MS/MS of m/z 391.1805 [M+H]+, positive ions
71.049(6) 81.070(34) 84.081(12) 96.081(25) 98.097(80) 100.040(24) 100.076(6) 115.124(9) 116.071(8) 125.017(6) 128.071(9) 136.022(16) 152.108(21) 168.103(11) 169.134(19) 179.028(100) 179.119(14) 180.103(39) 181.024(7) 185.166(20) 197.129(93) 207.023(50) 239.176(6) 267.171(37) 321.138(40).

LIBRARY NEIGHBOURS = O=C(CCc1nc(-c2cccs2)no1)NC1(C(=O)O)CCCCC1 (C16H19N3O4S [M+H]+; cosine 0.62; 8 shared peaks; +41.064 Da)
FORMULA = C19H26N4O3S
DIAGNOSTIC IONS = 84.081 = tetrahydropyridinium (piperidine type)
RDBE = 9
SMILES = CCCC(=O)NCC1CCCN(C(=O)CCc2nc(-c3ccsc3)no2)C1
INSTRUMENT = Bruker timsTOF Pro 2
COLLISION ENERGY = 40 eV
CCS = 186.2
